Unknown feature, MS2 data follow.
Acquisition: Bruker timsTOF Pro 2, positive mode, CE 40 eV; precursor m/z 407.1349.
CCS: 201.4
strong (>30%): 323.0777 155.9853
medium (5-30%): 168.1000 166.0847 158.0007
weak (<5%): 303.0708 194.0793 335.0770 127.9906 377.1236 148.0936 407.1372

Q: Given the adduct [M+H]+, what is the neutral mass? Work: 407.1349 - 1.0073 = 406.1276 Da.
Taking C18H22ClF3N2O3 from the 180 candidates at 10 ppm (+1.3 ppm error, RDBE 7).
Peak-by-peak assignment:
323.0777 C13H15ClF3N2O2+, loss of C5H8O
303.0708 C13H14ClF2N2O2+, loss of C5H9FO
168.1000 C7H13F3N+, loss of C11H10ClNO3
166.0847 C7H11F3N+, loss of C11H12ClNO3
158.0007 C6H5ClNO2+, loss of C12H18F3NO
Substructures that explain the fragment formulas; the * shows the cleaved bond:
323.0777 *Oc1ncc(C(=O)N2CCCC(CC(F)(F)F)C2)cc1Cl
168.1000 *N1CCCC(CC(F)(F)F)C1
166.0847 *N1CCCC(CC(F)(F)F)C1
158.0007 *Oc1ncc(C(*)=O)cc1Cl
Hence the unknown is C1CCN(C(=O)c2cnc(OC3CCOCC3)c(Cl)c2)CC1CC(F)(F)F, corresponding to C18H22ClF3N2O3.
Stereo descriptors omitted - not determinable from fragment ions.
